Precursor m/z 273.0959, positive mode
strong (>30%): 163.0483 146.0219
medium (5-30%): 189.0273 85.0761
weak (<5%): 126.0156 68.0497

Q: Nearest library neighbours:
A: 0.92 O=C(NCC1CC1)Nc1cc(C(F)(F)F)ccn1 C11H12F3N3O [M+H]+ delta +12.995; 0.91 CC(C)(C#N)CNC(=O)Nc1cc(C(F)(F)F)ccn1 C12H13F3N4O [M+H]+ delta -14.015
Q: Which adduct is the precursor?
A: [M+H]+
Q: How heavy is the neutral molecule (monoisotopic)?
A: 272.0885
Q: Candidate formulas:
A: C11H11F3N4O (+0.5 ppm), C16H16O2S (+5.6 ppm), C6H14F2N6O2S (+7.1 ppm), C9H17FO8 (-7.8 ppm); 31 CHNOPSFCl formulas within 10 ppm
Q: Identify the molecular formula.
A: C11H11F3N4O
Q: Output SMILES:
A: N#CCCCNC(=O)Nc1cc(C(F)(F)F)ccn1
Q: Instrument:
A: Bruker timsTOF Pro 2
Q: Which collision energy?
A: 40 eV
Q: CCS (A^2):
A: 155.3
